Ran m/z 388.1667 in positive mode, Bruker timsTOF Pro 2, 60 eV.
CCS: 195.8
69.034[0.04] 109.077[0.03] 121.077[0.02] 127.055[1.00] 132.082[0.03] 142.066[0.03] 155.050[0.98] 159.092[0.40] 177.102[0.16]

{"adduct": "[M+H]+", "formula": "C23H21N3O3", "precursor_ion": "C23H22N3O3+", "name": "2-[(naphthalen-2-yl)formamido]-N-[2-(2-oxopyrrolidin-1-yl)phenyl]acetamide", "smiles": "O=C(CNC(=O)c1ccc2ccccc2c1)Nc1ccccc1N1CCCC1=O"}
